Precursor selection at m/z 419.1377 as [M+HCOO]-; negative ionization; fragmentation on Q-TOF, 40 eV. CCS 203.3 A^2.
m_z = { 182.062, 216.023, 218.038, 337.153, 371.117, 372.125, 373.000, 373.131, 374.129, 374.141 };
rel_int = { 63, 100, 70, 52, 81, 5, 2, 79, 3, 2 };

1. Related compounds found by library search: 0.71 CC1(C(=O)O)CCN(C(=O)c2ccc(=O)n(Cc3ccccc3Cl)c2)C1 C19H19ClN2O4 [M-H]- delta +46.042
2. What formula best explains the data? C20H23ClN2O3
3. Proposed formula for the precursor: C21H24ClN2O5-
4. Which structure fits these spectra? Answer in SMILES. CC1(C)CC(NC(=O)c2ccc(=O)n(Cc3ccccc3Cl)c2)CCO1
